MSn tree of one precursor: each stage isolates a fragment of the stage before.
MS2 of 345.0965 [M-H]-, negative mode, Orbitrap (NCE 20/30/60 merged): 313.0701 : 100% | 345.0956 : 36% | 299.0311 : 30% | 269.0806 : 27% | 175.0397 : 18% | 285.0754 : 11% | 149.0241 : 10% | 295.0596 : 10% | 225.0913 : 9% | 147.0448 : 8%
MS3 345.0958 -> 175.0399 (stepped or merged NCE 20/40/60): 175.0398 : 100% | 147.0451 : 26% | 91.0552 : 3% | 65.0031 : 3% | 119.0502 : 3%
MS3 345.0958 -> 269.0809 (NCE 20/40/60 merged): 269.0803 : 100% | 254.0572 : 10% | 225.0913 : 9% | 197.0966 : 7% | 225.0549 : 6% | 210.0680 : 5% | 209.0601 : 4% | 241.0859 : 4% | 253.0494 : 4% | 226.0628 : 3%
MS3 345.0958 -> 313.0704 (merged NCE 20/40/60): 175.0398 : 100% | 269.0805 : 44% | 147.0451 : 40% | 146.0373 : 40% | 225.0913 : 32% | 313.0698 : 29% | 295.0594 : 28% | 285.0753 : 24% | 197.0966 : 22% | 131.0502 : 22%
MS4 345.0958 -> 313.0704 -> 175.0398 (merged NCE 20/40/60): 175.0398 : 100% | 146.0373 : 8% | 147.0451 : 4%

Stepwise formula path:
C18H17O7- -(C2H4O3)-> C16H13O4-
C18H17O7- -(CH4O)-> C17H13O6-
What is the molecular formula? C18H18O7
What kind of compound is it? Organic oxygen compounds > Organooxygen compounds > Ethers
Resolved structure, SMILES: COCc1c(O)cc(C)cc1Oc1c(C)c2c(c(O)c1O)C(=O)OC2
